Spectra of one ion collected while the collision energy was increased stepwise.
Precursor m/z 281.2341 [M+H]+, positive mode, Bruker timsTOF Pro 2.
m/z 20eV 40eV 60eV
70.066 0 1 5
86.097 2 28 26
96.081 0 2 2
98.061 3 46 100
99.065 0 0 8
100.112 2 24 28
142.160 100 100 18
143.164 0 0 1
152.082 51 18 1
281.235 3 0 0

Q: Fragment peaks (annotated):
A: 152.082 C7H10N3O+; 142.160 C9H20N+; 100.112 C6H14N+; 86.097 C5H12N+
Q: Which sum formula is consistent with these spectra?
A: C15H28N4O
Q: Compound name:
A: bis(2-methylpropyl)({[5-(pyrrolidin-1-yl)-1,3,4-oxadiazol-2-yl]methyl})amine
Q: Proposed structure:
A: C1CCCN1c1nnc(CN(CC(C)C)CC(C)C)o1
